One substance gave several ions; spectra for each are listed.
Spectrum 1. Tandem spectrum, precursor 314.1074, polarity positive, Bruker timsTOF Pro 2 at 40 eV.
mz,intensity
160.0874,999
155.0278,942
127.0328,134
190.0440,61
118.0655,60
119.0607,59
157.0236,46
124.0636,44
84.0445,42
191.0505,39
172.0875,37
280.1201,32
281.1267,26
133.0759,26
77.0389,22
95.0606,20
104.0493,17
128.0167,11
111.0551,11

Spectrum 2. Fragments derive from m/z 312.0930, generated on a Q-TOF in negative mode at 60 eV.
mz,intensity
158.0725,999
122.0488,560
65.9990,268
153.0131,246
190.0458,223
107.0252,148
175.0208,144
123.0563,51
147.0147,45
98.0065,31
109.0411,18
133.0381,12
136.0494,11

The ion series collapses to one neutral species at 313.1001 from 314.1074 as [M+H]+, 313.1003 from 312.0930 as [M-H]-.
Q: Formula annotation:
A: C15H15N5OS
Q: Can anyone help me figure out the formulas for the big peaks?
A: from the [M-H]- precursor, 190.0458 C9H8N3S-, 158.0725 C9H8N3-, 153.0131 C6H5N2OS-, 123.0563 C6H7N2O-, 107.0252 C5H3N2O-
Q: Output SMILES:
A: Cc1cc(O)nc(CSc2nnc(-c3ccccc3)n2C)n1
Q: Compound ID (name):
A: 6-methyl-2-{[(4-methyl-5-phenyl-4H-1,2,4-triazol-3-yl)sulfanyl]methyl}pyrimidin-4-ol
